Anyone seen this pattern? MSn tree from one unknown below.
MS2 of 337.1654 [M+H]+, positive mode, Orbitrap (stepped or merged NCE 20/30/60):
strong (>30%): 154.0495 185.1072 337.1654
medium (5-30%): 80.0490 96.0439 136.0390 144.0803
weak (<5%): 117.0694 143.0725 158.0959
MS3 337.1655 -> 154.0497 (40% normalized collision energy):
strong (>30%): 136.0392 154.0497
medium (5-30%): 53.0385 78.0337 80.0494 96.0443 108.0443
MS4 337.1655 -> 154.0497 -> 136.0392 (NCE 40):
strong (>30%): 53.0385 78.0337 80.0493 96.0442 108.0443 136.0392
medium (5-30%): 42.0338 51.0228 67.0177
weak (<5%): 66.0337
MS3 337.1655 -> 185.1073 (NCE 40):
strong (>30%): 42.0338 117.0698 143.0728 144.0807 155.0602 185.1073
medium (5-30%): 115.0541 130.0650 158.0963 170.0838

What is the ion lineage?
C19H21N4O2+ -(C7H8N2O2)-> C12H13N2+
1. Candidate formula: C19H20N4O2
2. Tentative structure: C(Cc1ccc(-c2cnn(C)c2)cc1)NC(=O)c1cccn(C)c1=O
